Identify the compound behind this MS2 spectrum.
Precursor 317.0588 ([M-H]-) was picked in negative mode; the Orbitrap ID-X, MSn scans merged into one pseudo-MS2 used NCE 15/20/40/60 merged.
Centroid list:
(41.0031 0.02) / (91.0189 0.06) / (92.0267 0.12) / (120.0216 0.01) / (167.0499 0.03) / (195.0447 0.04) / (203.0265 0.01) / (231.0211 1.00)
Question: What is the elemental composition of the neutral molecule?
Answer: C17H15ClO4
Question: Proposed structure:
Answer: CC(C)(Oc1ccc(C(=O)c2ccc(Cl)cc2)cc1)C(=O)O
Question: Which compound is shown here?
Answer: Fenofibric acid
